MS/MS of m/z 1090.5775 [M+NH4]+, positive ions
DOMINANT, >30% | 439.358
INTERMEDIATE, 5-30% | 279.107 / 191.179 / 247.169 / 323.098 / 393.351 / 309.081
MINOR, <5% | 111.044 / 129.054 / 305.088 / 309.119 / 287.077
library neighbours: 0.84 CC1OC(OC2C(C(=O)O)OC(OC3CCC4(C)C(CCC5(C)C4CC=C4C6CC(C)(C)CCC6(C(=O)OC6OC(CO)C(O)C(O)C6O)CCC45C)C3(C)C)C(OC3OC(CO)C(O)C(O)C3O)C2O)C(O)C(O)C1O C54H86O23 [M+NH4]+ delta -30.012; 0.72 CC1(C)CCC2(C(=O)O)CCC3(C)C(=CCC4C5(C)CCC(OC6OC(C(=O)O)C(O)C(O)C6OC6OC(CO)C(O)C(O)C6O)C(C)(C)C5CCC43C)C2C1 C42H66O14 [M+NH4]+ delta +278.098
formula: C53H84O22
fragments: 279.107 C11H19O8+; 129.054 C6H9O3+; 111.044 C6H7O2+
smiles: CC1OC(OC2C(O)COC(OC3C(OC4CCC5(C)C(CCC6(C)C5CC=C5C7CC(C)(C)CCC7(C(=O)OC7OC(CO)C(O)C(O)C7O)CCC56C)C4(C)C)OC(C(=O)O)C(O)C3O)C2O)C(O)C(O)C1O
instrument: Orbitrap ID-X
collision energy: NCE 15
